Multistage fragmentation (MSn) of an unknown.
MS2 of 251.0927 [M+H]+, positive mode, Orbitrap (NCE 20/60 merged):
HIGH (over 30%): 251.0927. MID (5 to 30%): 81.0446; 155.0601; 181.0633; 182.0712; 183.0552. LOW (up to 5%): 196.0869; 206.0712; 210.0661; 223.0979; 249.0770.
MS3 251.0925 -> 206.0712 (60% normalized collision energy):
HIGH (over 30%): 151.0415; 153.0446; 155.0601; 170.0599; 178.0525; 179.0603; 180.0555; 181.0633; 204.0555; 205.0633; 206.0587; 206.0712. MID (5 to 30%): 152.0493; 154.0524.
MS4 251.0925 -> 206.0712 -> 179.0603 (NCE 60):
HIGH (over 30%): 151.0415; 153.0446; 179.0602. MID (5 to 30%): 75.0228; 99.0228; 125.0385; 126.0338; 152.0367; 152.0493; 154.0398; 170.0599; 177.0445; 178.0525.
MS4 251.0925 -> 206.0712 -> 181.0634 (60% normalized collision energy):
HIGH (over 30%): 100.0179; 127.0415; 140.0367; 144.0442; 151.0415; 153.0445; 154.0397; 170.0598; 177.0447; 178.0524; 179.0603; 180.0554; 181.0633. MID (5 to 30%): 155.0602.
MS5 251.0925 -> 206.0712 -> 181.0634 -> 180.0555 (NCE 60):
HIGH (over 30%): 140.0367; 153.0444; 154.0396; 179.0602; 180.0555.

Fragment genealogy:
C14H11N4O+ -(CH3NO)-> C13H8N3+ -(CHN)-> C12H7N2+
C14H11N4O+ -(CH3NO)-> C13H8N3+ -(C2H)-> C11H7N3+ -(H)-> C11H6N3+
formula	C14H10N4O
smiles	c1(C#N)cc(-c2ccc3nccn3c2)c(C)[nH]c1=O
name	Olprinone
